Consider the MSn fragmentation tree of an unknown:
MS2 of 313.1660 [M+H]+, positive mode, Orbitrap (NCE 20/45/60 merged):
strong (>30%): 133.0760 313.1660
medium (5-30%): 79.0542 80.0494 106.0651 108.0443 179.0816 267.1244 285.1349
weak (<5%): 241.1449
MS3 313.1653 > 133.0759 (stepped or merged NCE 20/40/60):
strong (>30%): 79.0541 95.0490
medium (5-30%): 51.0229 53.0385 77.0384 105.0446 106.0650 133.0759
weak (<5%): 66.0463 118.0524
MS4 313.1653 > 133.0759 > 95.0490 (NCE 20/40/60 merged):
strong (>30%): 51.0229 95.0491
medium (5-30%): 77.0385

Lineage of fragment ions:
C17H21N4O2+ -(C9H12N2O2)-> C8H9N2+
Formula: C17H20N4O2
Smiles: c1nc2c(c(C(=O)NCc3ccnc(OCC)c3)n1)CCCC2
